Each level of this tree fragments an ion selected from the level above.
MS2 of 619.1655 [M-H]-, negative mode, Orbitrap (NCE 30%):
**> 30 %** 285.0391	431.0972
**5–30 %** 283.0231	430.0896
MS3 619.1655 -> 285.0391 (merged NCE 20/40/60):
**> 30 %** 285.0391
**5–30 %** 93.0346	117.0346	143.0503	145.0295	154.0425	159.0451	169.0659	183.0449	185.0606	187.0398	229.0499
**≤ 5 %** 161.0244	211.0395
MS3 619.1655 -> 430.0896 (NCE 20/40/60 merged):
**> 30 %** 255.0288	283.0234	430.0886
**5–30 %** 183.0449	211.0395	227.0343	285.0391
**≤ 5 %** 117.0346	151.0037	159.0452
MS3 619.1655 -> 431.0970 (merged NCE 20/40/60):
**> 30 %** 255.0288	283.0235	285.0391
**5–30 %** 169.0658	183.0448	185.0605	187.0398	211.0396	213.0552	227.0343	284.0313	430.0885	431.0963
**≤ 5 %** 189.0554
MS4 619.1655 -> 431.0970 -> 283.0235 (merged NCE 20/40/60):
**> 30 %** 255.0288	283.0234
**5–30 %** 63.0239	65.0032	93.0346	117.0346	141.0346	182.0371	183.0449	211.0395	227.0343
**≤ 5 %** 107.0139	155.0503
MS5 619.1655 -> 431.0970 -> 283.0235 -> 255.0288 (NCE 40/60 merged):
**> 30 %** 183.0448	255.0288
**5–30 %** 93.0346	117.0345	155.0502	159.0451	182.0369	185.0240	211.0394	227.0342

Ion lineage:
C29H31O15- -(C14H22O9)-> C15H9O6-
C29H31O15- -(C8H13O5)-> C21H18O10-
C29H31O15- -(C8H12O5)-> C21H19O10- -(C6H12O4)-> C15H7O6- -(CO)-> C14H7O5-
FORMULA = C29H32O15
CLASS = Flavonoid glycosides
NP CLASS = Shikimates and Phenylpropanoids / Flavonoids
SMILES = CC(=O)OC1C(C)OC(Oc2c(-c3ccc(O)cc3)oc3cc(OC4OC(C)C(O)C(O)C4O)cc(O)c3c2=O)C(O)C1O
REPORTED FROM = Epimedium sutchuenense, Dryopteris crassirhizoma
